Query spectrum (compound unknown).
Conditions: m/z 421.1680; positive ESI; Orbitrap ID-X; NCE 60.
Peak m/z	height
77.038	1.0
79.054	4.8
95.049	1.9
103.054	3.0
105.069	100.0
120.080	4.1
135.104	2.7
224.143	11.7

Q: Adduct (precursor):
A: [M+H]+
Q: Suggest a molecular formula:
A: C23H24N4O2S
Q: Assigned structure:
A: Cc1ccccc1CN(c1ccc(C(C)C)cc1)S(=O)(=O)c1cccn2cnnc12
